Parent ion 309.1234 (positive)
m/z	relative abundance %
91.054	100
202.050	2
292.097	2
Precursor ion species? [M+H]+. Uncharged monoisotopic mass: 308.1161. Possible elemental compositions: C18H16N2O3 (+0.1 ppm), C12H21ClF4O2 (-1.6 ppm), C6H16F4N8S (+2.1 ppm); 22 CHNOPSFCl formulas within 5 ppm. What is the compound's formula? C18H16N2O3. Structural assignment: COc1cccc2cc(C(N)=O)c(=NCc3ccccc3)oc12. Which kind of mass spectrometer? Orbitrap ID-X. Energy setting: 45% (normalized).
